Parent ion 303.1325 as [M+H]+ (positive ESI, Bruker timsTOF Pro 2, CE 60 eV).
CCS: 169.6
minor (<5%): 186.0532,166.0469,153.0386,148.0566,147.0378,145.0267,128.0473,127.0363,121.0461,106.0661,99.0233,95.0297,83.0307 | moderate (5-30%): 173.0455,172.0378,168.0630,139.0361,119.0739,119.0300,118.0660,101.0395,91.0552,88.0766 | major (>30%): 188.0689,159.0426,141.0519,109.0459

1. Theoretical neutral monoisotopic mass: 302.1242
2. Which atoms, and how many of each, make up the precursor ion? C14H18F3N2O2+
3. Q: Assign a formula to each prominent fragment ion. 188.0689 C9H9F3N+, 173.0455 C8H6F3N+, 172.0378 C8H5F3N+, 159.0426 C8H6F3+, 88.0766 C4H10NO+
4. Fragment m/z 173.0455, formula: C8H6F3N+
5. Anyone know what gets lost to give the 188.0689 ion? C5H9NO2
6. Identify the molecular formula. C14H17F3N2O2
7. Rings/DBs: 6
8. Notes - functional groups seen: amide, aniline nitrogen, benzene ring, morpholine, trifluoromethyl
9. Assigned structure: Cc1ccc(NCC(=O)N2CCOCC2)cc1C(F)(F)F
